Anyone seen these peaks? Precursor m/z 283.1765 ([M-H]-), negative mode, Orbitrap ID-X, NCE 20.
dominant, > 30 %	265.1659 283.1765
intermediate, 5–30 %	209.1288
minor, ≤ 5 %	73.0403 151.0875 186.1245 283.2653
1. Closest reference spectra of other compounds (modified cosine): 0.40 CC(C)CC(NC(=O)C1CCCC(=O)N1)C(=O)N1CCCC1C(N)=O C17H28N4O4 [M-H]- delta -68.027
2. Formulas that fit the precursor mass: C8H25ClN8O (-0.7 ppm), C13H27ClF2N2 (+2.4 ppm), C13H24N4O3 (-3.7 ppm); 5 CHNOPSFCl formulas within 5 ppm
3. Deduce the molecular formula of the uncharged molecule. C13H24N4O3
4. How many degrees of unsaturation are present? 4
5. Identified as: Melanostatin
6. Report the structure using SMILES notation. CC(C)CC(NC(=O)C1CCCN1)C(=O)NCC(N)=O
